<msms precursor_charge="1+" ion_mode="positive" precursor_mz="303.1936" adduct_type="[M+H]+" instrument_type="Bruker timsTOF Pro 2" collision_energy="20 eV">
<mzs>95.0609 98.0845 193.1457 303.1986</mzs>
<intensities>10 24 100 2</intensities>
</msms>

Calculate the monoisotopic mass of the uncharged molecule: 302.1855. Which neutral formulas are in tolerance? C12H23FN6O2 (-1.1 ppm), C14H26F4O2 (-1.9 ppm), C15H22N6O (+2.7 ppm), C17H31ClS (+9.3 ppm); 17 CHNOPSFCl formulas within 10 ppm. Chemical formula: C15H22N6O. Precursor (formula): C15H23N6O+. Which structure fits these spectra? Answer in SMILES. CN1CCN(Cc2ccnn2C)CC1c1nc(C2CC2)no1.
